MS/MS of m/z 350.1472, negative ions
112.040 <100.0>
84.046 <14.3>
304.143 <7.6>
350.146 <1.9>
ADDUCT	[M+HCOO]-
CANDIDATE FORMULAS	C14H19N5O3 (+0.7 ppm), C14H27NO2S2 (+2.2 ppm), C13H23NO7 (+5.1 ppm); 18 CHNOPSFCl formulas within 10 ppm
FORMULA	C14H19N5O3
GROUPS	amide; lactam; pyrazole
NAME	N-methyl-1-[1-(1-methyl-1H-pyrazole-5-carbonyl)azetidin-3-yl]-5-oxopyrrolidine-3-carboxamide
SMILES	CNC(=O)C1CC(=O)N(C2CN(C(=O)c3ccnn3C)C2)C1
INSTRUMENT	Bruker timsTOF Pro 2
COLLISION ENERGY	stepped 20/40/60 eV
CCS	182.7
